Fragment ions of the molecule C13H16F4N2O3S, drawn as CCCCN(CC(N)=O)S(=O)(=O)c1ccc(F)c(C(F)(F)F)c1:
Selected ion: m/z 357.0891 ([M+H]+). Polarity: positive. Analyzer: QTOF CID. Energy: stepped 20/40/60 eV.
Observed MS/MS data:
m/z 83.0752  4, 98.0609  5 [C5H8NO+], 104.0519  4 [C4H10NS+], 138.0726  17, 146.0833  7, 148.0546  6, 152.0087  63, 156.9862  4, 163.0174  20 [C4H7N2O3S+], 186.0230  5, 186.0277  5, 192.0288  51, 204.1021  4, 220.0260  9, 270.0204  12 [C9H8F4NO2S+], 279.0122  4, 312.0653  6 [C12H14F4NO2S+], 357.0883  100 [C13H17F4N2O3S+]
CCS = 183.0
